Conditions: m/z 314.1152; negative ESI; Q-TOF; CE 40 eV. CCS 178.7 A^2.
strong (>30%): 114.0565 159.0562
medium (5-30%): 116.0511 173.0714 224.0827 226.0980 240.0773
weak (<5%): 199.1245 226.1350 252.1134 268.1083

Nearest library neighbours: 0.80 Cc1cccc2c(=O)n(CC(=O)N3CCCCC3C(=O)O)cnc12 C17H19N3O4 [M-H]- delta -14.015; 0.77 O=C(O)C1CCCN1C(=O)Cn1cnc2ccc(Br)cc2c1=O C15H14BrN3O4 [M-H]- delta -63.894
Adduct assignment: [M-H]-
Which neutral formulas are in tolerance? C16H17N3O4 (+1.8 ppm), C10H19F2N3O6 (-5.4 ppm), C9H14FN9O3 (+6.7 ppm), C11H23F2N3OS2 (-8.2 ppm), C16H18ClN5 (-8.2 ppm); 43 CHNOPSFCl formulas within 10 ppm
From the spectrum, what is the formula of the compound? C16H17N3O4
Structure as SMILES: Cc1cccc2c(=O)n(CC(=O)N3CCCC3C(=O)O)cnc12
